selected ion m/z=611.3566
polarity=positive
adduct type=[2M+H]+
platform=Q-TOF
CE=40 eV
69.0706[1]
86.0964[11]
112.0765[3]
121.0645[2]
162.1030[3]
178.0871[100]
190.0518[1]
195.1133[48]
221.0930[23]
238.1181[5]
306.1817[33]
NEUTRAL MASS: 305.1739
FORMULA: C16H23N3O3
RDBE: 7
SMILES: CNC(=O)COc1cccc(CNC(=O)NCC2CC2C)c1
NAME: N-methyl-2-{3-[({[(2-methylcyclopropyl)methyl]carbamoyl}amino)methyl]phenoxy}acetamide
